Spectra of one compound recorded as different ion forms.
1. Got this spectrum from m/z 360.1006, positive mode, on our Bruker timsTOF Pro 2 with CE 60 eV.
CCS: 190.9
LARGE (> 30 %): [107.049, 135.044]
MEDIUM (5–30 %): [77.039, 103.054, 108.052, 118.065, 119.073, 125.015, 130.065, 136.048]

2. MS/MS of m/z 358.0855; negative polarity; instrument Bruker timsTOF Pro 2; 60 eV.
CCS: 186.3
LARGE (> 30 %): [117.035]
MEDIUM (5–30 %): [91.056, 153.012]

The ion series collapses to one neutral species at 359.0933 from 360.1006 as [M+H]+, 359.0928 from 358.0855 as [M-H]-.
FORMULA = C19H18ClNO4
FRAGMENTS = from the [M+H]+ precursor, 135.044 C8H7O2+; 130.065 C9H8N+; 119.073 C8H9N+; 107.049 C7H7O+; 77.039 C6H5+
SMILES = O=C(O)c1ccc(CC(=O)N2CCOC(c3cccc(Cl)c3)C2)cc1
NAME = 4-{2-[2-(3-chlorophenyl)morpholin-4-yl]-2-oxoethyl}benzoic acid
